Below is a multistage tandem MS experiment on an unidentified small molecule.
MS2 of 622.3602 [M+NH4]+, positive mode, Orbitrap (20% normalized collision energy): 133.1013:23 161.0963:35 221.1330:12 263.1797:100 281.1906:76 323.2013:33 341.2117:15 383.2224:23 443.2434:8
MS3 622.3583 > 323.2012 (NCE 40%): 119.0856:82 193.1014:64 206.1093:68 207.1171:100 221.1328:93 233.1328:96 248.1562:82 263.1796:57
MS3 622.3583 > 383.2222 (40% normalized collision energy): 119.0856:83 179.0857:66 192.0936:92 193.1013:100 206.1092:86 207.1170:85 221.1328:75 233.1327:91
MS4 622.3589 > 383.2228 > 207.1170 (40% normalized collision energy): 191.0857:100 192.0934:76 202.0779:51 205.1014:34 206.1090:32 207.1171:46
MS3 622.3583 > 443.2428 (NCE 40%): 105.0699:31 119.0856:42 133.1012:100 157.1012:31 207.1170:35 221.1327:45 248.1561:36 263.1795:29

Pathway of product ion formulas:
C33H52NO10+ -(C11H25NO8)-> C22H27O2+
C33H52NO10+ -(C9H21NO6)-> C24H31O4+
C33H52NO10+ -(C7H17NO4)-> C26H35O6+
{"formula": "C33H48O10", "class": "Diterpenoids", "np_class": "Terpenoids; Diterpenoids; Taxane diterpenoids", "smiles": "C=C1C(OC(C)=O)CCC2(C)C(OC(C)=O)C(OC(C)=O)C3=C(C)CC(OC(=O)C(C)CC)C(C(OC(C)=O)C12)C3(C)C"}
